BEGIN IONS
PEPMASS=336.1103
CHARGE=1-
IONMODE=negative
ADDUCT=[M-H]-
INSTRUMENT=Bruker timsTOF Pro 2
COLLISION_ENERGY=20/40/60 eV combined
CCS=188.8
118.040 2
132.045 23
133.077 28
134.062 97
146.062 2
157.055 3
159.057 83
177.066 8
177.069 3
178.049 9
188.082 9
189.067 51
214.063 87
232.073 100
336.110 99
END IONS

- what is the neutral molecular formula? C17H15N5O3
- Annotated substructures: amide; pyridine
- Compound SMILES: C1Cc2cc(C(=O)NCc3nc(-c4ccncc4)no3)c(=O)[nH]c2C1
